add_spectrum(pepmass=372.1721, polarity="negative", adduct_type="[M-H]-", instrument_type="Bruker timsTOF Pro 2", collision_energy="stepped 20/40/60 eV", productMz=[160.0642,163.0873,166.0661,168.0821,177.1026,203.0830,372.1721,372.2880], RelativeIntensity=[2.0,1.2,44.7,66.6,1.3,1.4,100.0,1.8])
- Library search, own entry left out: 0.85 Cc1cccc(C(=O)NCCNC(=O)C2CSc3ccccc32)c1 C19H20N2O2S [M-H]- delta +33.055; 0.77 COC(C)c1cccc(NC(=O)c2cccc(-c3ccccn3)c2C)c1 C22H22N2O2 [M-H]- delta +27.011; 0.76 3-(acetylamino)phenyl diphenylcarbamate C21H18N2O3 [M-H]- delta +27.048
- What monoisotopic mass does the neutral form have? 373.1790
- Give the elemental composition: C23H23N3O2
- Interpreted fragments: 168.0821 C12H10N-, 166.0661 C12H8N-
- RDB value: 14
- Structure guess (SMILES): CN(C)C(=O)c1cccc(NCC(=O)Nc2ccccc2-c2ccccc2)c1
